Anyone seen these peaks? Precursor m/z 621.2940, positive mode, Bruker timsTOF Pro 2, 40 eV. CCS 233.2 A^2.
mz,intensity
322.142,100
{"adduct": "[2M+Na]+", "formula": "C18H21NO3", "precursor_ion": "C36H42N2NaO6+", "fragments": "322.142 C18H21NNaO3+"}
